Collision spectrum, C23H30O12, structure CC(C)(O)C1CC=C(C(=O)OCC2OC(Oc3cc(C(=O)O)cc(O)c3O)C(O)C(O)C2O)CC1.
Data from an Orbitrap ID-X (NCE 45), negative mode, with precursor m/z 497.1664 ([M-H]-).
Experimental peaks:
strong (>30%): 169.014 [C7H5O5-]
medium (5-30%): 125.024 [C6H5O3-] 168.006 [C7H4O5-]
weak (<5%): 331.066 [C13H15O10-]
